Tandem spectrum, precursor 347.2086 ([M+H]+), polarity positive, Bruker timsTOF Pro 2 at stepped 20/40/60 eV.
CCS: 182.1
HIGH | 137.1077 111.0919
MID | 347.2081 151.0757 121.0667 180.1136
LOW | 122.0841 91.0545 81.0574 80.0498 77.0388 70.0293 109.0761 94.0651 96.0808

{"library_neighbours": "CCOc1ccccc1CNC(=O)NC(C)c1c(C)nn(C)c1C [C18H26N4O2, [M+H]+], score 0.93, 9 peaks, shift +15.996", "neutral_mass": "346.2005", "candidate_formulas": "C10H28ClFN8O2 (+1.6 ppm), C18H26N4O3 (+2.4 ppm), C23H26N2O (-9.2 ppm); 26 CHNOPSFCl formulas within 10 ppm", "formula": "C18H26N4O3", "fragments": "180.1136 C9H14N3O+; 151.0757 C9H11O2+; 137.1077 C8H13N2+; 121.0667 C8H9O+; 111.0919 C6H11N2+", "smiles": "COc1ccc(CNC(=O)NC(C)c2c(C)nn(C)c2C)c(OC)c1"}
